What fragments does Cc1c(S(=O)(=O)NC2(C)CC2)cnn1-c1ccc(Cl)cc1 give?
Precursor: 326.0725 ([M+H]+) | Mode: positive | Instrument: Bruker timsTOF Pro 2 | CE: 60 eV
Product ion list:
Product m/z    INTENSITY      ion
89.039         33
111.000        86             C6H4Cl+
116.050        35
117.058        41
125.003        100
126.011        79
130.066        51
140.050        31             C10H6N+
142.053        32             C9H6N2+
151.019        43
156.068        36             C10H8N2+
157.076        56             C10H9N2+
164.027        43
177.022        46             C9H6ClN2+
191.038        42             C10H8ClN2+
192.045        40
